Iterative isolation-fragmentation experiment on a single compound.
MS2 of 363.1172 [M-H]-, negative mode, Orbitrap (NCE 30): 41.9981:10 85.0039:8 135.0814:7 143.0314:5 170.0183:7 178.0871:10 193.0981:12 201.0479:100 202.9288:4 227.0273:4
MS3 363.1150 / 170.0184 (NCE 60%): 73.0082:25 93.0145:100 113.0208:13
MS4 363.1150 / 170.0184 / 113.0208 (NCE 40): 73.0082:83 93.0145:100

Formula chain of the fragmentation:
C18H17F2N2O4-, minus C10H13N2O2 gives C8H4F2O2-, minus C2HO2 gives C6H3F2-
Neutral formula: C18H18F2N2O4
Enter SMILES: CCc1c(C(=O)NNC(=O)C(O)c2cc(F)cc(F)c2)ccc(O)c1C
